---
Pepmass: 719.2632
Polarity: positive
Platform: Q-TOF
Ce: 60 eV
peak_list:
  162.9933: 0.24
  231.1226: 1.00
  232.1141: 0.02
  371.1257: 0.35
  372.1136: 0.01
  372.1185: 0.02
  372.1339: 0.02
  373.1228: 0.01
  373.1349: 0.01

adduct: [2M+Na]+
formula: C15H20N6O2S
rdbe: 9
groups: urea; morpholine; thiazole; pyrimidine
smiles: C1CN(C(=O)NCc2cscn2)CC(c2ccnc(N(C)C)n2)O1
